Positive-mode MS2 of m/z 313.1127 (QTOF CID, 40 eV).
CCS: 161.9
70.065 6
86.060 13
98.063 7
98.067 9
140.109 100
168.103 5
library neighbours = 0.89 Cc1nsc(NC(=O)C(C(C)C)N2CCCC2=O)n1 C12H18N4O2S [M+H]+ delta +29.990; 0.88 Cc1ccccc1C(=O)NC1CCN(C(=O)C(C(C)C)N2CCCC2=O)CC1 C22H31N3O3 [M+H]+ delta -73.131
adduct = [M+H]+
candidate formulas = C15H21ClN2OS (-2.8 ppm), C15H18ClFN2O2 (+4.3 ppm), C18H17ClN2O (+8.0 ppm), C9H13FN10S (+8.0 ppm); 48 CHNOPSFCl formulas within 10 ppm
formula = C15H18ClFN2O2
fragments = 168.103 C9H14NO2+, 86.060 C4H8NO+, 70.065 C4H8N+
smiles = CC(C)C(C(=O)Nc1ccc(F)cc1Cl)N1CCCC1=O
